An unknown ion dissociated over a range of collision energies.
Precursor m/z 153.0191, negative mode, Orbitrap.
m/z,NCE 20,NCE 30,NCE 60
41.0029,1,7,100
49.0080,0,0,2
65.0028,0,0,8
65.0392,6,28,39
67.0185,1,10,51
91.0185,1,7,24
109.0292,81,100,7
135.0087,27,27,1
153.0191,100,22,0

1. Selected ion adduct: [M-H]-
2. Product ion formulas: 135.0087 C7H3O3-; 109.0292 C6H5O2-; 91.0185 C6H3O-; 65.0392 C5H5-
3. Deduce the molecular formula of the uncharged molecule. C7H6O4
4. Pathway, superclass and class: Shikimates and Phenylpropanoids; Phenolic acids (C6-C1); Simple phenolic acids
5. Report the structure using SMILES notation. O=C(O)c1c(O)cccc1O
6. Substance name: 2,6-DIHYDROXYBENZOIC ACID
